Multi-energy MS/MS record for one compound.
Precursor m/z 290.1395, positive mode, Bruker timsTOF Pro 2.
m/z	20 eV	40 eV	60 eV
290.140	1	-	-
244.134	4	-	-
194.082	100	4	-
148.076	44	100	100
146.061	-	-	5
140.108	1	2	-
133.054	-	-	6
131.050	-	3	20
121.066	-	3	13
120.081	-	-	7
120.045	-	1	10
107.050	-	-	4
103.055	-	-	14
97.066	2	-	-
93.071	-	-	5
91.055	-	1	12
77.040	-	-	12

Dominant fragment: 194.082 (C10H12NO3+) at low energy, 148.076 (C9H10NO+) at high energy.
Precursor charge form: [M+H]+
Formula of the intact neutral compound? C16H19NO4
Inferred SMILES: O=C(O)C1c2ccccc2OCCN1C(=O)CC1CCC1
